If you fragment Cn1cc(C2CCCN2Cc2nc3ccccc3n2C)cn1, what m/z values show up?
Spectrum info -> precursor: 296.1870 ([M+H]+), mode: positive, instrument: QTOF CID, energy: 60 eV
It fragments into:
over 30%	92.0498 [C6H6N+] / 95.0605 [C5H7N2+] / 133.0766 [C8H9N2+] / 135.0924 [C8H11N2+] / 145.0768 [C9H9N2+]
5 to 30%	77.0388 [C6H5+] / 91.0543 / 94.0653 [C6H8N+] / 103.0420 [C7H5N+] / 104.0496 [C7H6N+] / 108.0810 [C7H10N+] / 117.0574 [C8H7N+] / 118.0655 [C8H8N+] / 119.0618 [C7H7N2+] / 128.0503 [C9H6N+] / 129.0465 [C8H5N2+]
Collision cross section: 166.5
